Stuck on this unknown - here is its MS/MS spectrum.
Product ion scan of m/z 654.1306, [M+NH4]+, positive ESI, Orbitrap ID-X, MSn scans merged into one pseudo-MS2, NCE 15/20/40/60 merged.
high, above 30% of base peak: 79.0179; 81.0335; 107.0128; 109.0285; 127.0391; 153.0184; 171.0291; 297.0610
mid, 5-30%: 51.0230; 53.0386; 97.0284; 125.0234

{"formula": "C27H24O18", "smiles": "O=C(OCC1OC(OC(=O)c2cc(O)c(O)c(O)c2)C(O)C(OC(=O)c2cc(O)c(O)c(O)c2)C1O)c1cc(O)c(O)c(O)c1", "name": "1,3,6-Tris-o-(3,4,5-trihydroxybenzoyl)hexopyranose"}
